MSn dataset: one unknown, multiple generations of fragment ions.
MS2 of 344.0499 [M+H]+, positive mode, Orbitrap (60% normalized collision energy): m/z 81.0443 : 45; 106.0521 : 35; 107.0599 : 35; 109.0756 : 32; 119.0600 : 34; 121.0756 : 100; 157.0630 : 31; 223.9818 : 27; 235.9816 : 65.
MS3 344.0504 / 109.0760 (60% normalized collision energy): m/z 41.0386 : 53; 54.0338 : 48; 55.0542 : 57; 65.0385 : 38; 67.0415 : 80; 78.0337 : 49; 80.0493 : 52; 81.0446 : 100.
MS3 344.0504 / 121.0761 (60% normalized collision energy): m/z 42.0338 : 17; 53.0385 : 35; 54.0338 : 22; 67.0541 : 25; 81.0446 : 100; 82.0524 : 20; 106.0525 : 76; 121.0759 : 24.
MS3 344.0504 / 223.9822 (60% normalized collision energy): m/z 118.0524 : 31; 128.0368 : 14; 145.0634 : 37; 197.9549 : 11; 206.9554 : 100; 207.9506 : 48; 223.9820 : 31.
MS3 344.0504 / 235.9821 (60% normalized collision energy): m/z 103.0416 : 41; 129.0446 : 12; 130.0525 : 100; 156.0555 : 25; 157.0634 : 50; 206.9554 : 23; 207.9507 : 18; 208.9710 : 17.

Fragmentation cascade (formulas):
C15H15BrN5+, minus C9H6BrN3 gives C6H9N2+
C15H15BrN5+, minus C8H6BrN3 gives C7H9N2+
C15H15BrN5+, minus C7H8N2 gives C8H7BrN3+
C15H15BrN5+, minus C6H8N2 gives C9H7BrN3+
Question: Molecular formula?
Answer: C15H14BrN5
Question: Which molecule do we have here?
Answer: 6-bromo-4-{3-[(1H-imidazol-1-yl)methyl]azetidin-1-yl}quinazoline
Question: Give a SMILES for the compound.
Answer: C(C1CN(c2ncnc3ccc(Br)cc23)C1)n1ccnc1
